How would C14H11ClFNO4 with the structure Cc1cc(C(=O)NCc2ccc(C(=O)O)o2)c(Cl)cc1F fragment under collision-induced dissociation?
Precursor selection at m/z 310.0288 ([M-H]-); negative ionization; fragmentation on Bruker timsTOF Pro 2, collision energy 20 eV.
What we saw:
# big peaks
230.0621 [C13H9FNO2-],266.0394 [C13H10ClFNO2-]
# mid-size peaks
186.0125 [C8H6ClFNO-],202.0675 [C12H9FNO-]
# small peaks
310.0273 [C14H10ClFNO4-]
Collision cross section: 167.9
